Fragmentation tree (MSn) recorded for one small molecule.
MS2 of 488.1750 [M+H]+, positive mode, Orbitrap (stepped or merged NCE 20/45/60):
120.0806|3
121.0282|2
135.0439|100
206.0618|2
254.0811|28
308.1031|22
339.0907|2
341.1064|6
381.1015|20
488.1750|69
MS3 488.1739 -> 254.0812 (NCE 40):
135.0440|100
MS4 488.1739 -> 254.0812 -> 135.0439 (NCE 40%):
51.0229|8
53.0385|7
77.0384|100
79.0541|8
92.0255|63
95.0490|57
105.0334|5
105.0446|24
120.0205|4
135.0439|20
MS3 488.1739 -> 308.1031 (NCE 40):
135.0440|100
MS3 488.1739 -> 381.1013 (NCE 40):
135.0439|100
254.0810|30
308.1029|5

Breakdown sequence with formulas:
C26H26N5O3S+ -(C7H9N)-> C19H17N4O3S+
1. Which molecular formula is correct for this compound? C26H25N5O3S
2. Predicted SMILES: COc1ccccc1C(=O)Nc1ccc(-c2nnc(SCC(=O)Nc3ccc(C)cc3)n2C)cc1
